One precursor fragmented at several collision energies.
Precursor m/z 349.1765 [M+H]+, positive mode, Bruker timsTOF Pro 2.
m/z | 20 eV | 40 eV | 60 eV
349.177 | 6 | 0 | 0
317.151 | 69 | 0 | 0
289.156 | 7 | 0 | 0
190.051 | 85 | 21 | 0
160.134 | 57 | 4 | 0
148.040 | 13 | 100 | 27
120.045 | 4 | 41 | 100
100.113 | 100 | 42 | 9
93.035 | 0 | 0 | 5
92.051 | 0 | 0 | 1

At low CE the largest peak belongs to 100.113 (C6H14N+); by high CE, 120.045 (C7H6NO+) is largest.
Q: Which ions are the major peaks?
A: 317.151 C17H21N2O4+; 190.051 C10H8NO3+; 160.134 C8H18NO2+; 148.040 C8H6NO2+; 120.045 C7H6NO+; 100.113 C6H14N+
Q: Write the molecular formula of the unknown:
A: C18H24N2O5
Q: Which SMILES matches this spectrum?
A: C1(CC(=O)N(C)C(CC(C)C)C(=O)OC)Oc2ccccc2NC1=O
